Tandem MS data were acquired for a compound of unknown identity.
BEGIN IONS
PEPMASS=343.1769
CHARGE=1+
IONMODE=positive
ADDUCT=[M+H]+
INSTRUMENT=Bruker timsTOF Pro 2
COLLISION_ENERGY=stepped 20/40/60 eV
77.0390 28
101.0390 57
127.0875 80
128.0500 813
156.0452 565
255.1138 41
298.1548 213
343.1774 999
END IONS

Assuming [M+H]+, subtracting the adduct gives 343.1769 - 1.0073 = 342.1696 Da for the neutral.
The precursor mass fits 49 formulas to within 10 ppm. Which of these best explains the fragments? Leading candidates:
C18H22N4O3 +1.3 ppm, 100%
C12H23N8O2P +4.3 ppm, 69%
C11H19FN10O2 +5.8 ppm, 69%
C16H21F3N4O +8.4 ppm, 66%
C18H22N4O3 (+1.3 ppm, RDBE 10) gives the best fit to the product ions.
Subformula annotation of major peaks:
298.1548 C17H20N3O2+, loss of formamide (or NH3 + CO) (CH3NO)
255.1138 C15H15N2O2+, loss of C3H8N2O
156.0452 C10H6NO+, loss of C8H17N3O2
128.0500 C9H6N+, loss of C9H17N3O3
127.0875 C6H11N2O+, loss of C12H12N2O2
Substructures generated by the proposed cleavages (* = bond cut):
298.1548 *CN(C)CC1CN(C(=O)c2cncc3ccccc23)CCO1
255.1138 *CC1CN(C(=O)c2cncc3ccccc23)CCO1
156.0452 *C(=O)c1cncc2ccccc12
128.0500 *c1cncc2ccccc12
Correct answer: CN(CC(N)=O)CC1CN(C(=O)c2cncc3ccccc23)CCO1 with formula C18H22N4O3
